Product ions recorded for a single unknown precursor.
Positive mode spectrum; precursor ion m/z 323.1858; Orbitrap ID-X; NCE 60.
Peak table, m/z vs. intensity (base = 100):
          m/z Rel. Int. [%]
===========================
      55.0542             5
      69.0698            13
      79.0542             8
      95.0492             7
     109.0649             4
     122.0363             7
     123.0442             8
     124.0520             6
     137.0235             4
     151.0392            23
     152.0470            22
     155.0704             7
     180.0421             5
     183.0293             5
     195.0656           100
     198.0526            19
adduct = [M+H]+
formula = C18H26O5
smiles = COc1cc(OC)c(C(=O)OC2CC(C)CC(C)C2)cc1OC
